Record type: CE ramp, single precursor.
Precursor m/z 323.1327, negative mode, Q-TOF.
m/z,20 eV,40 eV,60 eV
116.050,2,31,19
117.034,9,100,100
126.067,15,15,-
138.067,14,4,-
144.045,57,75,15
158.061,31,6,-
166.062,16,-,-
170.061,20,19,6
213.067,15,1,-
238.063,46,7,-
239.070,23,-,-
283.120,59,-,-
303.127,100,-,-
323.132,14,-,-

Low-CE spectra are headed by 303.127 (C15H16FN4O2-); high-CE spectra are headed by 117.034 (C8H5O-).
ADDUCT	[M-H]-
FRAGMENTS	303.127 C15H16FN4O2-, 283.120 C15H15N4O2-, 239.070 C13H9N3O2-, 238.063 C13H8N3O2-, 213.067 C12H9N2O2-, 170.061 C11H8NO-, 166.062 C7H8N3O2-, 158.061 C10H8NO-
FORMULA	C15H18F2N4O2
SMILES	CN(C)c1noc(CCC(=O)NC(c2ccccc2)C(F)F)n1
NAME	N-(2,2-difluoro-1-phenylethyl)-3-[3-(dimethylamino)-1,2,4-oxadiazol-5-yl]propanamide
